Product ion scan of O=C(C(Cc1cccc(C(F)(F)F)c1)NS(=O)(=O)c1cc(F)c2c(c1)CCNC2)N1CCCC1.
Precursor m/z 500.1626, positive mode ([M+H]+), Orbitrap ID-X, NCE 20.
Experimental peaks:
+++ (30-100%): [72.0804, 500.1631]
++ (5-30%): [98.0598, 313.1025, 401.0956]
